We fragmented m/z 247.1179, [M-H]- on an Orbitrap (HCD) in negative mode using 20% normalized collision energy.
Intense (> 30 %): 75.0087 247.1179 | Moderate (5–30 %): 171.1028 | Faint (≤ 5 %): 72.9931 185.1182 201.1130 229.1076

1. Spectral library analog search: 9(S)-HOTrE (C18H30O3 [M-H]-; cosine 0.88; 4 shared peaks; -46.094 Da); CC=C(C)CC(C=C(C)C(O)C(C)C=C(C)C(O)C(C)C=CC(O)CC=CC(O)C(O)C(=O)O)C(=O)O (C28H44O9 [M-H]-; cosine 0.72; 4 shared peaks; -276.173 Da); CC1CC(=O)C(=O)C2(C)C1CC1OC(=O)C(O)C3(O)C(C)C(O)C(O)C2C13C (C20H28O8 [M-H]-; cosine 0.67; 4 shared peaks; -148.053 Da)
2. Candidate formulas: C10H15F3N4 (+1.2 ppm), C8H12N10 (+2.2 ppm), C12H21FO2S (+2.2 ppm), C11H20O6 (-3.3 ppm), C7H16F4N4O (-3.4 ppm)
3. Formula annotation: C11H20O6
4. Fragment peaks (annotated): 185.1182 C10H17O3-; 171.1028 C9H15O3-; 75.0087 C2H3O3-
5. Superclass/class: Organic acids and derivatives > Hydroxy acids and derivatives
6. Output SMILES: O=C(O)CCCCCCCC(O)C(O)C(=O)O
7. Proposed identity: 2,3-Dihydroxyundecanedioic acid
